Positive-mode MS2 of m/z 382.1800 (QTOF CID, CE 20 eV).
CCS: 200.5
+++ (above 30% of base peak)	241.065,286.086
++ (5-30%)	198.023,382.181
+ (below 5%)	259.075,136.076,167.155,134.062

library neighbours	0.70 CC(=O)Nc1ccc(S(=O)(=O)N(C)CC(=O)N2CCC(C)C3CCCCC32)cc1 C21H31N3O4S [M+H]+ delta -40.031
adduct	[M+H]+
neutral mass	381.1722
formula	C18H27N3O4S
precursor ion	C18H28N3O4S+
smiles	CC(=O)Nc1ccc(S(=O)(=O)N(C)CC(=O)NC2CCCCCC2)cc1
name	N-cycloheptyl-2-(N-methyl-4-acetamidobenzenesulfonamido)acetamide
